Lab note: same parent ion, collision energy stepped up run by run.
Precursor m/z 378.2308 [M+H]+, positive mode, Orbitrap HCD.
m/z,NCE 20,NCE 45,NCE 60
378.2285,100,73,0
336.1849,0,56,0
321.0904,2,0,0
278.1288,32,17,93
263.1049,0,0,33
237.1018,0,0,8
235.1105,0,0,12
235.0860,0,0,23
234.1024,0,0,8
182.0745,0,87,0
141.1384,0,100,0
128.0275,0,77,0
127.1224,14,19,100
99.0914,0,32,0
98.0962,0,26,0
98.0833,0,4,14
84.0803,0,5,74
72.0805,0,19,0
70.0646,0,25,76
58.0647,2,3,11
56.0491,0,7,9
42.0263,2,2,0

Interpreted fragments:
336.1849 C16H26N5OS+; 182.0745 C8H12N3S+; 141.1384 C8H17N2+; 128.0275 C4H6N3S+; 127.1224 C7H15N2+; 99.0914 C5H11N2+; 98.0962 C6H12N+; 98.0833 C5H10N2+
Molecular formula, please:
C19H31N5OS
SMILES:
Cc1nnc(N2CCC(OCC#CCN3CCN(C(C)C)CC3)CC2)s1
